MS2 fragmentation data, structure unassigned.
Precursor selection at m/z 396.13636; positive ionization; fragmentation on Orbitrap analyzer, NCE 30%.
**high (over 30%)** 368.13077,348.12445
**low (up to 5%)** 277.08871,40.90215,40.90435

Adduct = [M+H]+
Formula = C22H14FN7
Smiles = Fc1ccccc1-c1nc(-c2cccnc2)ncc1-c1nnnn1-c1ccccc1
